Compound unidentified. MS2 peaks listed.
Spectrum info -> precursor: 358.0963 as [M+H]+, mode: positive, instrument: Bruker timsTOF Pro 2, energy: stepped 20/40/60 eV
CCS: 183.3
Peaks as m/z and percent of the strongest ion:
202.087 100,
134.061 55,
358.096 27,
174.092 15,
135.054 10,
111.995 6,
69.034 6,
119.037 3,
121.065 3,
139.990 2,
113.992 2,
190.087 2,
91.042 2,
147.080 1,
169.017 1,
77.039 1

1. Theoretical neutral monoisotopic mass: 357.0880
2. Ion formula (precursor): C18H17ClN3O3+
3. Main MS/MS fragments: 202.087 C12H12NO2+, 174.092 C11H12NO+, 135.054 C7H7N2O+, 134.061 C8H8NO+, 111.995 C5H3ClN+
4. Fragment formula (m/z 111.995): C5H3ClN+
5. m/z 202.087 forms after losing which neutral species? C6H5ClN2O
6. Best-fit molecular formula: C18H16ClN3O3
7. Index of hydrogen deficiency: 12
8. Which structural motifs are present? amide; methoxy; benzene ring; pyridine; aryl chloride
9. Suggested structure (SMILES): COc1ccc(-c2nc(CCNC(=O)c3cc(Cl)ccn3)co2)cc1
10. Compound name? 4-chloro-N-{2-[2-(4-methoxyphenyl)-1,3-oxazol-4-yl]ethyl}pyridine-2-carboxamide
